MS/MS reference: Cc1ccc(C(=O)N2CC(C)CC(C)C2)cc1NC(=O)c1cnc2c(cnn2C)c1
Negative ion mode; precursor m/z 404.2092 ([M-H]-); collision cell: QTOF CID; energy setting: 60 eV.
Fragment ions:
132.0571:999[C7H6N3-] 271.1470:621[C16H19N2O2-] 370.1681:433[C22H20N5O-] 131.0379:236[C6H3N4-] 386.1975:163[C23H24N5O-] 246.0919:95 227.1193:62[C14H15N2O-] 79.0302:60 187.0503:32[C10H7N2O2-] 159.0334:28
